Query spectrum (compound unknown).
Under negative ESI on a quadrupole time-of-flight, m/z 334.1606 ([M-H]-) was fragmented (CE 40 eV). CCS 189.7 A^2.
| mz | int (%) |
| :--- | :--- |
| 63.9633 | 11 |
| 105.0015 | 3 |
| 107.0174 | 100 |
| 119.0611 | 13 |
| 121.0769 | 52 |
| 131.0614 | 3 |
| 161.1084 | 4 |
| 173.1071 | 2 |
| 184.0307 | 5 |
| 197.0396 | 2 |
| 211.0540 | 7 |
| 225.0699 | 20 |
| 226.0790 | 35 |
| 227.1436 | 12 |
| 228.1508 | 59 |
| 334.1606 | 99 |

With [M-H]- as the ion type, we get M = 334.1606 + 1.0073 = 335.1679.
10 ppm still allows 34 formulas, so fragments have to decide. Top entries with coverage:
C12H20F3N7O -0.8 ppm, 85%
C15H19F2N7 +2.6 ppm, 96%
C17H25N3O2S +3.4 ppm, 99%
C12H23F2N7S -7.4 ppm, 85%
C10H22FN9OS +8.0 ppm, 94%
C17H25N3O2S explains m/z 63.9633 as O2S-, a fragment for which C15H19F2N7 has no subformula.
Assigned: C17H25N3O2S; ppm error +3.4; rings + double bonds 7.
Here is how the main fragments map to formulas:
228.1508 C14H18N3-, loss of C3H6O2S
226.0790 C10H14N2O2S-, loss of C7H10N
225.0699 C10H13N2O2S-, loss of C7H11N
211.0540 C9H11N2O2S-, loss of C8H13N
184.0307 C7H8N2O2S-, loss of C10H16N
121.0769 C7H9N2-, loss of C10H15NO2S
119.0611 C7H7N2-, loss of C10H17NO2S
107.0174 C3H7O2S-, loss of C14H17N3
63.9633 O2S-, loss of C17H24N3
Each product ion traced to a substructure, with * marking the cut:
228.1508 *Nc1cccc(NC2CCCC(C#N)C2)c1C
226.0790 *Nc1cccc(NS(=O)(=O)CCC)c1C
225.0699 *Nc1cccc(NS(=O)(=O)CCC)c1C
184.0307 *Nc1cccc(NS(*)(=O)=O)c1C
Final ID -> CCCS(=O)(=O)Nc1cccc(NC2CCCC(C#N)C2)c1C | C17H25N3O2S
